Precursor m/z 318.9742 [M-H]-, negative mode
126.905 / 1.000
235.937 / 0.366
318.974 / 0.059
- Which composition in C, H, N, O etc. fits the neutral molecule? C10H10FIN2O
- Main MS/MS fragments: 235.937 C6H4FIN-; 126.905 I-
- Precursor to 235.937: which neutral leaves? C4H5NO
- Structural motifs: urea, benzene ring, aryl fluoride
- Enter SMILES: C1CC1NC(=O)Nc1ccc(I)cc1F
- MS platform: Orbitrap ID-X, MSn scans merged into one pseudo-MS2
- CE: merged NCE 15/20/40/60
